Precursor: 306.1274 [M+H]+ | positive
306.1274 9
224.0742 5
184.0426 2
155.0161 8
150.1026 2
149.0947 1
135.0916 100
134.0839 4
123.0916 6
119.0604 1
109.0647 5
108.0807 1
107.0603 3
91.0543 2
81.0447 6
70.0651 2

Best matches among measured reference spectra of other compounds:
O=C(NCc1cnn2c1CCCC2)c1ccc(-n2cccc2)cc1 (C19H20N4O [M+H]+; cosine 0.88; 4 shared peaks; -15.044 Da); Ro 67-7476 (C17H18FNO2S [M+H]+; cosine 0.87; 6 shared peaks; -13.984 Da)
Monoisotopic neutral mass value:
305.1198
Molecular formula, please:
C15H19N3O2S
Formula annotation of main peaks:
224.0742 C11H14NO2S+; 155.0161 C7H7O2S+; 135.0916 C8H11N2+; 134.0839 C8H10N2+; 123.0916 C7H11N2+; 81.0447 C4H5N2+
Canonical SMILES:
c1(S(=O)(=O)N2CCCCC2c2ccn[nH]2)cccc(C)c1
Which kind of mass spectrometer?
Orbitrap ID-X
CE:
30% (normalized)
